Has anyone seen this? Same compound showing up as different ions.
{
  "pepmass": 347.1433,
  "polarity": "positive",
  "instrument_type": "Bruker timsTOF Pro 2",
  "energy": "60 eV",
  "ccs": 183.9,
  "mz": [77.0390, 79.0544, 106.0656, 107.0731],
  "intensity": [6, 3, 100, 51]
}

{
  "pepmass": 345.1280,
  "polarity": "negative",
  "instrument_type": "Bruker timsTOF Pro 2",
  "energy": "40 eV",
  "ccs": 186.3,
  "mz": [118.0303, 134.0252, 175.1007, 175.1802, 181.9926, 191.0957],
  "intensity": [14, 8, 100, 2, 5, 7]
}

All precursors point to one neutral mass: 346.1360 from 347.1433 as [M+H]+; 346.1353 from 345.1280 as [M-H]-.
{"formula": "C18H22N2O3S", "fragments": "from the [M+H]+ precursor, 107.0731 C7H9N+, 106.0656 C7H8N+, 77.0390 C6H5+", "smiles": "CN(c1ccccc1)S(=O)(=O)c1ccc(NC(=O)C(C)(C)C)cc1"}
